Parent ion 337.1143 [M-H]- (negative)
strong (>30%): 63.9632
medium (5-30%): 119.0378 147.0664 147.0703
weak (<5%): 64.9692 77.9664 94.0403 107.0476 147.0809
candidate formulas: C15H19FN4O2S (+0.9 ppm), C13H21F2N2O4P (+2.6 ppm), C12H23ClF4N2S (+2.7 ppm), C12H17F3N4O4 (+4.1 ppm); 71 CHNOPSFCl formulas within 10 ppm
formula: C15H19FN4O2S
fragments: 147.0703 C4H11N4S-; 147.0664 C7H7N4-; 77.9664 NO2S-; 63.9632 O2S-
smiles: Cn1c(CNS(=O)(=O)Cc2ccc(F)cc2)nnc1C1CCC1
name: N-[(5-cyclobutyl-4-methyl-4H-1,2,4-triazol-3-yl)methyl]-1-(4-fluorophenyl)methanesulfonamide
instrument: Bruker timsTOF Pro 2
collision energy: 60 eV
ccs: 180.1
